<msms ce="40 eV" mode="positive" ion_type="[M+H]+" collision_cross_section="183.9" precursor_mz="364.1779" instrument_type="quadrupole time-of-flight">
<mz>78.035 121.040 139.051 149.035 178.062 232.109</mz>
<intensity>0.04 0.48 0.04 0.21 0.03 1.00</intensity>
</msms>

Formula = C20H21N5O2
Smiles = Cc1nc2ccccc2n1CC1CCCN1C(=O)c1ccc(C(N)=O)cn1
